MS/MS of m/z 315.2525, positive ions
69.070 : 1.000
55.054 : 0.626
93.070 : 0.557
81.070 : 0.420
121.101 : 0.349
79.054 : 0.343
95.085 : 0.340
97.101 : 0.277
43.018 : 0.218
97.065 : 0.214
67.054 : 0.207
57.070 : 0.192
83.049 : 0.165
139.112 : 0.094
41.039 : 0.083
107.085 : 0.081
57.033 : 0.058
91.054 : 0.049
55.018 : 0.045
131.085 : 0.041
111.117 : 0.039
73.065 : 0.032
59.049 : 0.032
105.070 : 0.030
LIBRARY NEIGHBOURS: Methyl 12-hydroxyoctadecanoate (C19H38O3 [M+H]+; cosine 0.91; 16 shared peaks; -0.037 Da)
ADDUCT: [M+H]+
FORMULA: C18H34O4
RDBE: 2
CLASS: Fatty Acyls / Fatty acid esters
SMILES: CCCCOC(=O)CCCCCCCCC(=O)OCCCC
NAME: Dibutyl sebacate
INSTRUMENT: Orbitrap ID-X
COLLISION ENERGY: NCE 60
